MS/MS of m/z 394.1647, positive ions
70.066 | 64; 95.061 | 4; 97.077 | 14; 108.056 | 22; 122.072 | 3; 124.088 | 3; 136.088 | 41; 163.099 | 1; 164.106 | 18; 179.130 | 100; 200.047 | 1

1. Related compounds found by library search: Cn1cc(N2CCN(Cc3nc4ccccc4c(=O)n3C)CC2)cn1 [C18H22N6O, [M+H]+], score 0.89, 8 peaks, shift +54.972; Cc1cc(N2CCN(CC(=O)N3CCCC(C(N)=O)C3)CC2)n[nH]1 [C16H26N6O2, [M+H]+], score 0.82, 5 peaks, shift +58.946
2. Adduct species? [M+H]+
3. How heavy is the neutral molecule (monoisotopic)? 393.1568
4. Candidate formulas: C18H24ClN5O3 (+1.7 ppm), C10H22F3N7O6 (-2.4 ppm), C14H28N5O4PS (-6.5 ppm), C14H28ClN7S2 (+9.7 ppm); 112 CHNOPSFCl formulas within 10 ppm
5. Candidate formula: C18H24ClN5O3
6. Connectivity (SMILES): COc1cc(NC(=O)CN2CCN(c3cnn(C)c3)CC2)c(OC)cc1Cl
7. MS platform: Bruker timsTOF Pro 2
8. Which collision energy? 40 eV
9. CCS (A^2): 203.6
